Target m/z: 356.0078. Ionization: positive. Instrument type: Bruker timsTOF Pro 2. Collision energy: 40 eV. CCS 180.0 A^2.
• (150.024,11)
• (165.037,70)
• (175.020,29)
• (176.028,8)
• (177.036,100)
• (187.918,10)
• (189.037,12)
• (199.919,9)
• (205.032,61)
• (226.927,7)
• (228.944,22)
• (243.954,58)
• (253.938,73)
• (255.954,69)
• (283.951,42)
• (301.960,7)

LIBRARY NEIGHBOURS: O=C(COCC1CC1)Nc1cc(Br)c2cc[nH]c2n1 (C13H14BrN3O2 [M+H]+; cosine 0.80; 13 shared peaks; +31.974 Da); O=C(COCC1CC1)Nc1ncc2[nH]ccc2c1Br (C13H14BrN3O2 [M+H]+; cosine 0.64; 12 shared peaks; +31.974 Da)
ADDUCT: [M+H]+
NEUTRAL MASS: 354.9990
FORMULA: C13H14BrN3O2S
NAME: N-[3-(5-bromothiophen-2-yl)-1H-pyrazol-5-yl]-2-(cyclopropylmethoxy)acetamide
SMILES: O=C(COCC1CC1)Nc1cc(-c2ccc(Br)s2)n[nH]1
